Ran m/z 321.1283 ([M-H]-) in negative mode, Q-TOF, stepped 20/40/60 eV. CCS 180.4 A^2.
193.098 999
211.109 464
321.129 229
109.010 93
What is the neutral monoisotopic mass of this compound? 322.1351
Possible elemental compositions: C16H22N2O3S (+1.4 ppm), C14H24F2N2S2 (+2.1 ppm), C11H17F3N6O2 (-2.9 ppm), C9H22F3N4O3P (-8.0 ppm); 45 CHNOPSFCl formulas within 10 ppm
Candidate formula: C16H22N2O3S
Elucidated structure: C(=O)(NCCCC(=O)NCC1OCCc2sccc21)C1CC1
